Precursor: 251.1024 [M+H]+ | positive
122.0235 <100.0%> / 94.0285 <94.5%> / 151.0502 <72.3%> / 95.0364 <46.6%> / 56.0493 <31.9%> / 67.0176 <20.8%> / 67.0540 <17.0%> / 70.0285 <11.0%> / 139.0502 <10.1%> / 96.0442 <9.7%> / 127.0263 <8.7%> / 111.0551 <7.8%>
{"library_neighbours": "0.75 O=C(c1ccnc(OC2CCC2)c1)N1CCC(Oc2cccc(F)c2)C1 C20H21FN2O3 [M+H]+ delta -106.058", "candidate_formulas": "C12H14N2O4 (-0.9 ppm), C7H15ClN6O2 (+2.5 ppm), C12H20ClFS (-2.8 ppm); 6 CHNOPSFCl formulas within 5 ppm", "formula": "C12H14N2O4", "fragments": "151.0502 C7H7N2O2+; 122.0235 C6H4NO2+; 94.0285 C5H4NO+", "groups": "carboxylic acid, amide, pyridine", "smiles": "O=C(NCC1(C(=O)O)CCC1)c1cc[nH]c(=O)c1", "instrument": "Orbitrap ID-X", "collision_energy": "NCE 60"}
